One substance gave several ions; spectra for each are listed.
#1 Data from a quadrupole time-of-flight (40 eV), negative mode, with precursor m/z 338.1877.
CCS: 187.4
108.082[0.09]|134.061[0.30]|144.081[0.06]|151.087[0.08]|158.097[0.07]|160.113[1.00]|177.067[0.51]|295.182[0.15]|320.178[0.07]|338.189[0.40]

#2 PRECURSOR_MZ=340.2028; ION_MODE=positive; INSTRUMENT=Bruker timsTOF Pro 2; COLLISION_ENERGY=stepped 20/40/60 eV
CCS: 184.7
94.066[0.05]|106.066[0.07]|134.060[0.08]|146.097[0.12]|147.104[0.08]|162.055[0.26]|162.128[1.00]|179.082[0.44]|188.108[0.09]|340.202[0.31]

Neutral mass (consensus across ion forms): 339.1950 from 338.1877 as [M-H]-, 339.1955 from 340.2028 as [M+H]+
1. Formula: C20H25N3O2
2. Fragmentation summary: from the [M-H]- precursor, 295.182 C19H23N2O-; 177.067 C9H9N2O2-; 160.113 C11H14N-; 134.061 C8H8NO-; 108.082 C7H10N-
3. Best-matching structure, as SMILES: CCc1c(C(=O)N2c3ccccc3C(C)(C)C2C)[nH]c(C)c1C(N)=O
